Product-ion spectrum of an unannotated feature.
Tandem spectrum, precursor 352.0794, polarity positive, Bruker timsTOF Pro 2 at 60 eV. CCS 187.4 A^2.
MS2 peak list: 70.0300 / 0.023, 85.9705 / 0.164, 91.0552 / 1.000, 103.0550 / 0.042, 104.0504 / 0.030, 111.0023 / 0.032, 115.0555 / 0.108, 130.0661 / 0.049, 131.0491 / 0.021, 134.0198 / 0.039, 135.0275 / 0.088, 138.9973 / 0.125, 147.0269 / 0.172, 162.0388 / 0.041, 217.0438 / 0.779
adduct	[M+H]+
formula	C15H17N3O3S2
smiles	O=C(Nc1ncc(Cc2ccccc2)s1)N1CCS(=O)(=O)CC1
